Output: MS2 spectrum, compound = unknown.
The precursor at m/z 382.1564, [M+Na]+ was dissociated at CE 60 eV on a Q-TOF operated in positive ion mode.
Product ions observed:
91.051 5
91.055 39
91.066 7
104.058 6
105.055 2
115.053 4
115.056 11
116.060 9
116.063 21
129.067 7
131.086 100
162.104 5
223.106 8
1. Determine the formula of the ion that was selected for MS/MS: C19H25N3NaO2S+
2. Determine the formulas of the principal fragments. 131.086 C10H11+, 116.063 C9H8+, 91.055 C7H7+
3. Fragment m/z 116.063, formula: C9H8+
4. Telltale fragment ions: 91.055 = benzyl/tropylium
5. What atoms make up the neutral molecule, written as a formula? C19H25N3O2S
6. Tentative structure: S(=O)(=O)(NC1CCc2cc(C)ccc21)c1cnn(C2CCCCC2)c1
7. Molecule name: 1-cyclohexyl-N-(5-methyl-2,3-dihydro-1H-inden-1-yl)-1H-pyrazole-4-sulfonamide
